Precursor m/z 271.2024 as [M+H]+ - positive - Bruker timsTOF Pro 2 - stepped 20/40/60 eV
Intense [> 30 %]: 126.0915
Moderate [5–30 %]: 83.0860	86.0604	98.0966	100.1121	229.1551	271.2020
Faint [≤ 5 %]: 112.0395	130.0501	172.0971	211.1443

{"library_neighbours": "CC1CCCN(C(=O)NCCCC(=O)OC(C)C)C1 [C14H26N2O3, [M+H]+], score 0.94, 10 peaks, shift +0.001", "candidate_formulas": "C14H26N2O3 (+2.9 ppm), C14H26F4 (-7.2 ppm), C7H23FN8O2 (+8.6 ppm); 4 CHNOPSFCl formulas within 10 ppm", "formula": "C14H26N2O3", "neutral_losses": "C3H6 (propene) to 229.1551", "smiles": "N(CCCC(=O)OC(C)C)C(=O)N1CCCCCC1"}
